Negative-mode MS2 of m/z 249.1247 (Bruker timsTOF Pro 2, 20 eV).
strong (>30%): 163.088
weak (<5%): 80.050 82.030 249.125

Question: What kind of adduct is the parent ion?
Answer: [M-H]-
Question: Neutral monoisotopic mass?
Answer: 250.1317
Question: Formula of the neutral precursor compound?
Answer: C13H18N2O3
Question: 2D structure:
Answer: CC(CN(C(=O)c1cccn1C)C1CC1)C(=O)O
